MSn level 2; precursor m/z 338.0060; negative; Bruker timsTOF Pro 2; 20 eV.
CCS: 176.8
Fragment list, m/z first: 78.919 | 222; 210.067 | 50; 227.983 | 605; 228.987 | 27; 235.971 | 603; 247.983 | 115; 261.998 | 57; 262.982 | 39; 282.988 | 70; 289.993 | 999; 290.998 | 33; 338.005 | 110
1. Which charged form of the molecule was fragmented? [M-H]-
2. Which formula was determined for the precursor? C12H10BrFN5O-
3. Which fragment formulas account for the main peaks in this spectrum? 235.971 C10H7BrNO-, 227.983 C9H8BrFN-, 78.919 Br-
4. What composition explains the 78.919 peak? Br-
5. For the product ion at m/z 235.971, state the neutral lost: C2H3FN4
6. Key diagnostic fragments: 78.919 = bromide
7. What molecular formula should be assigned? C12H11BrFN5O
8. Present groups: amide, benzene ring, aryl fluoride, aryl bromide
9. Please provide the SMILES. n1(CC(=O)N2CCc3cc(Br)cc(F)c3C2)cnnn1
